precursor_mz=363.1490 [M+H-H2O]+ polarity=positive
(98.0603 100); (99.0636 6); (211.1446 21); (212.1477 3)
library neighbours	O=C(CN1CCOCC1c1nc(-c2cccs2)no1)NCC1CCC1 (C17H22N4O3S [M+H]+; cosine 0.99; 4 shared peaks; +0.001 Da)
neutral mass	380.1503
formula	C19H25ClN2O4
groups	amide, tertiary amine, benzene ring, piperazine, aryl chloride
smiles	CCN1CCN(C(=O)c2cc(Cl)c3c(c2)OCCCO3)CC12CCOC2
instrument	Bruker timsTOF Pro 2
collision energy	40 eV
ccs	187.9
